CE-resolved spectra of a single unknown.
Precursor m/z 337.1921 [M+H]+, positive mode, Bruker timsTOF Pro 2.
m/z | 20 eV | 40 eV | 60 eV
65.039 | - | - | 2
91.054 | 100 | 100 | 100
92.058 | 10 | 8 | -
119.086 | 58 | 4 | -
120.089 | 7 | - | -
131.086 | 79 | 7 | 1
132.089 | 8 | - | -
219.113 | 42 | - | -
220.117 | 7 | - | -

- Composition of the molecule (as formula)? C21H24N2O2
- What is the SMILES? c1ccccc1CN(C(=O)C(=O)NC(CC)c1ccccc1)C1CC1
